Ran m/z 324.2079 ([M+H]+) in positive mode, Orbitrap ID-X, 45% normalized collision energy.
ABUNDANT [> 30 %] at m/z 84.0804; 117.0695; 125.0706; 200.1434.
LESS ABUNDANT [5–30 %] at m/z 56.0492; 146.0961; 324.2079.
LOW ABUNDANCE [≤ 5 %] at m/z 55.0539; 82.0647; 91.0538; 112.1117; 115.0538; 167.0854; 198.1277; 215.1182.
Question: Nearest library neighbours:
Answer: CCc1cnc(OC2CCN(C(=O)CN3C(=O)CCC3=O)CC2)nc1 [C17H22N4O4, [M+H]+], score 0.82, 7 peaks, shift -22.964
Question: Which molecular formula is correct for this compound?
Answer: C20H25N3O
Question: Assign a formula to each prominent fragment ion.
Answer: 200.1434 C14H18N+, 198.1277 C14H16N+, 146.0961 C10H12N+, 125.0706 C6H9N2O+, 117.0695 C9H9+, 115.0538 C9H7+, 84.0804 C5H10N+, 56.0492 C3H6N+
Question: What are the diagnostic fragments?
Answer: 84.0804 = tetrahydropyridinium (piperidine type)
Question: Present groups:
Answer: tertiary amine; benzene ring; piperidine; pyrimidine
Question: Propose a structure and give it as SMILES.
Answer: CCc1cnc(OC2CCN(C3Cc4ccccc4C3)CC2)nc1
